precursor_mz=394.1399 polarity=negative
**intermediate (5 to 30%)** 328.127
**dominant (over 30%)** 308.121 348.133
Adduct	[M+HCOO]-
Formula	C15H19F4N3O2
Precursor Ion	C16H20F4N3O4-
Fragments	348.133 C15H18F4N3O2-; 328.127 C15H17F3N3O2-; 308.121 C15H16F2N3O2-
Groups	amide, aniline nitrogen, benzene ring, trifluoromethyl, aryl fluoride
Smiles	CC(=O)Nc1ccc(F)c(NCC(=O)N(CC(F)(F)F)C(C)C)c1
Instrument	Bruker timsTOF Pro 2
Collision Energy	20 eV
Ccs	185.1
